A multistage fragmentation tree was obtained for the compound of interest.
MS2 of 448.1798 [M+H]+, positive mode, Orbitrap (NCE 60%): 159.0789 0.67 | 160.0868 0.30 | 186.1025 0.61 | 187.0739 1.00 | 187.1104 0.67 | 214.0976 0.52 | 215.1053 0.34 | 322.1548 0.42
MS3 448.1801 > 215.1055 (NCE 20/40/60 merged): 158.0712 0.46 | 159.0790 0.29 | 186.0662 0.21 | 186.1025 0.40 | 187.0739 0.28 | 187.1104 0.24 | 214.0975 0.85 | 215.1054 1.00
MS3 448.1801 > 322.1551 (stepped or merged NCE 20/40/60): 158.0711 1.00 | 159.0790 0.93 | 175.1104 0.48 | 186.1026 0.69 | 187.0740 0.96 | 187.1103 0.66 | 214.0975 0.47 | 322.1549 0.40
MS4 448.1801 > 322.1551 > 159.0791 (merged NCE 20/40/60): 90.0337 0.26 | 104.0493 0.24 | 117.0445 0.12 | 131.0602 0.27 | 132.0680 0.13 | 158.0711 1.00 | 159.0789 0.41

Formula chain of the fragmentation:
C24H26N5O2S+ -(C12H13N2OS)-> C12H13N3O+
C24H26N5O2S+ -(C5H6N2S)-> C19H20N3O2+ -(C10H11O2)-> C9H9N3+
{"formula": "C24H25N5O2S", "smiles": "CCn1c(CSc2nccc(C)n2)nc2cc(NC(=O)COc3cccc(C)c3)ccc21"}
